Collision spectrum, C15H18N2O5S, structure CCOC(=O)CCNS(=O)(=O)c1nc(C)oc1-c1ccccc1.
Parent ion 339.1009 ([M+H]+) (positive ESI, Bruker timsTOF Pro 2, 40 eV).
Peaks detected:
<mz_array>77.039 89.039 105.034 116.050 117.034 130.066 152.017 158.061 160.076 222.023 239.050 240.036</mz_array>
<intensity_array>0.09 0.18 1.00 0.10 0.10 0.12 0.04 0.33 0.06 0.29 0.07 0.06</intensity_array>
